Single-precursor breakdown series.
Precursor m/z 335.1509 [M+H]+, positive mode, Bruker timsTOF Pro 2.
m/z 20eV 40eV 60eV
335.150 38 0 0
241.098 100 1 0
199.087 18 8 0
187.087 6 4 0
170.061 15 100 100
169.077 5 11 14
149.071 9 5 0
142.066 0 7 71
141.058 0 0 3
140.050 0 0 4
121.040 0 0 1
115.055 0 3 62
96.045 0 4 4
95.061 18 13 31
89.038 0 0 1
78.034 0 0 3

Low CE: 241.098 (C14H13N2O2+) most intense. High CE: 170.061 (C11H8NO+) most intense.
Fragments: 241.098 C14H13N2O2+; 199.087 C12H11N2O+; 170.061 C11H8NO+; 169.077 C11H9N2+; 142.066 C10H8N+; 95.061 C5H7N2+
Formula: C19H18N4O2
Smiles: Cc1ccc2cccc(C(=O)NCCC(=O)Nc3ccncc3)c2n1
Name: 3-[(2-methylquinolin-8-yl)formamido]-N-(pyridin-4-yl)propanamide
